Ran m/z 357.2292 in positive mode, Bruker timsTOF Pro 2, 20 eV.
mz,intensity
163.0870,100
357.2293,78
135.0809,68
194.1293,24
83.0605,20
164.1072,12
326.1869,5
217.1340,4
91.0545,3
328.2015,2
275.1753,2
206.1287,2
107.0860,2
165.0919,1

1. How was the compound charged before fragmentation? [M+H]+
2. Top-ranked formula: C20H28N4O2
3. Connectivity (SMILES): CCOc1ccccc1CNCC1CCC(=O)N(C)C1c1nccn1C
4. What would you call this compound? (5R,6S)-5-({[(2-ethoxyphenyl)methyl]amino}methyl)-1-methyl-6-(1-methyl-1H-imidazol-2-yl)piperidin-2-one
